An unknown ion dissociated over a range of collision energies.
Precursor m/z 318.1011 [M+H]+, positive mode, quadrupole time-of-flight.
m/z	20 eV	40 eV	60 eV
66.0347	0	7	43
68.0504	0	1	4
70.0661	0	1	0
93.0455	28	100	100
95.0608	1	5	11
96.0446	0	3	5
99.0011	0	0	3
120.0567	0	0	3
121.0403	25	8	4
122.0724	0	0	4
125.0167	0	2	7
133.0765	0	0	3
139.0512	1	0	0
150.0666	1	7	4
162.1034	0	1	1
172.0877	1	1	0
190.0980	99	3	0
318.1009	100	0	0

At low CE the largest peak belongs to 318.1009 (C16H17ClN3O2+); by high CE, 93.0455 (C5H5N2+) is largest.
1. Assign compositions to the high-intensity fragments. 190.0980 C10H12N3O+; 121.0403 C6H5N2O+; 95.0608 C5H7N2+; 93.0455 C5H5N2+; 66.0347 C4H4N+
2. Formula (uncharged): C16H16ClN3O2
3. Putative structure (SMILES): Cc1cc(C(=O)N2CCC(Oc3ccccc3Cl)C2)ncn1
